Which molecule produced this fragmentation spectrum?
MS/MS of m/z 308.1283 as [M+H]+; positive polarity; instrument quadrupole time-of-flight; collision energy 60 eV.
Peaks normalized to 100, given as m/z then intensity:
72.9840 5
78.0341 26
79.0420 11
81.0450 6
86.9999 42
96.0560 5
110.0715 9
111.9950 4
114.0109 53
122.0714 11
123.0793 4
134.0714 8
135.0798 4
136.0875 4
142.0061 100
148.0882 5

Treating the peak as [M+H]+ leaves a neutral of 308.1283 - 1.0073 = 307.1210 Da.
Searched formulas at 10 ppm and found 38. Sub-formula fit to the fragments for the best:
C12H17N7OS -1.6 ppm, 100%
C14H18ClN5O +3.4 ppm, 100%
C13H18N5O2P +3.9 ppm, 100%
Both C14H18ClN5O and C12H17N7OS annotate the same product ions, yet the formula is C14H18ClN5O (+3.4 ppm, RDBE 8).
Fragments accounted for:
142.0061 C6H5ClNO+, loss of C8H14N4
134.0714 C7H8N3+, loss of C7H11ClN2O
122.0714 C6H8N3+, loss of C8H11ClN2O
114.0109 C5H5ClN+, loss of C9H14N4O
110.0715 C5H8N3+, loss of C9H11ClN2O
96.0560 C4H6N3+, loss of C10H13ClN2O
81.0450 C4H5N2+, loss of C10H14ClN3O
79.0420 C5H5N+, loss of C9H14ClN4O
78.0341 C5H4N+, loss of C9H15ClN4O
Best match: [nH]1nc(C2CCCCN2C(=O)c2cc(Cl)cn2C)nc1C [C14H18ClN5O]
Isomers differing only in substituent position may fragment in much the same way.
